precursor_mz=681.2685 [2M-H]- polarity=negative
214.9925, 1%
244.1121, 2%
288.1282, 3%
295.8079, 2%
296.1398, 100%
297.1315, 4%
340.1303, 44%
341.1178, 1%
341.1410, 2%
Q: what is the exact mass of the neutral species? 341.1376
Give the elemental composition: C18H19N3O4
Structure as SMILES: CCCn1nc(C)c(C(=O)Nc2ccc3oc(C(=O)O)cc3c2)c1C
Instrument: Bruker timsTOF Pro 2
Which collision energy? 20/40/60 eV combined
CCS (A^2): 251.2
